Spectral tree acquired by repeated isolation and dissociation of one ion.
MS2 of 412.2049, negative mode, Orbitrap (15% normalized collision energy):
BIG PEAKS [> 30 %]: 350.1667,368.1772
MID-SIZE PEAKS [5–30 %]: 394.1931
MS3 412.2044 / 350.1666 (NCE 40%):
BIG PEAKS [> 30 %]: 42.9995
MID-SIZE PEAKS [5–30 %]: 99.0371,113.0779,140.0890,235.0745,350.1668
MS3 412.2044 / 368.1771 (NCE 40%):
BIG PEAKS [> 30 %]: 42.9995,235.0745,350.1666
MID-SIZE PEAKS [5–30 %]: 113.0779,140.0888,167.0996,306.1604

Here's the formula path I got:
C21H27BN3O5-, minus C2H6O2 gives C19H21BN3O3-
C21H27BN3O5-, minus C2H4O gives C19H23BN3O4-
Precursor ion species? [M-H]-. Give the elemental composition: C21H28BN3O5. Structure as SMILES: CC(C)CC(NC(=O)C(NC(=O)c1cccc(-c2ccccc2)n1)C(C)O)B(O)O. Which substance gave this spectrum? Delanzomib.
